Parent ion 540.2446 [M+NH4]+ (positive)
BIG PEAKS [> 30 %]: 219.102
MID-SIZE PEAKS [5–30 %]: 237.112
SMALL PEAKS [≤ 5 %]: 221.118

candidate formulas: C26H34O11 (+1.3 ppm), C23H35ClN8S2 (-1.3 ppm), C31H27F5N2 (+2.6 ppm), C29H40Cl2O2S (-3.5 ppm), C14H33F6N8O2PS (+3.6 ppm); 193 CHNOPSFCl formulas within 5 ppm
formula: C26H34O11
fragments: 237.112 C13H17O4+; 219.102 C13H15O3+
class: Lignans, neolignans and related compounds > Lignan glycosides
np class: Shikimates and Phenylpropanoids; Lignans; Arylnaphthalene and aryltetralin lignans
smiles: COc1cc(C2c3cc(O)c(OC)cc3CC(CO)C2COC2OC(CO)C(O)C(O)C2O)ccc1O
name: Isolariciresinol 9'-O-glucoside
reported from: Sedum sarmentosum, Eucalyptus globulus, Myrsine seguinii, Myrsine africana
instrument: Orbitrap ID-X
collision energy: NCE 15
